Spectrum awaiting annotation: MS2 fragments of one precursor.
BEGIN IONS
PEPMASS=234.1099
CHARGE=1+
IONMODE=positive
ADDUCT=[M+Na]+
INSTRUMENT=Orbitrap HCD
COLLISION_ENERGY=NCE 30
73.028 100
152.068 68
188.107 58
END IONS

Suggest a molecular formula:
C11H17NO3
SMILES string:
CC1CC1C(=O)N1CCCCC1C(=O)O
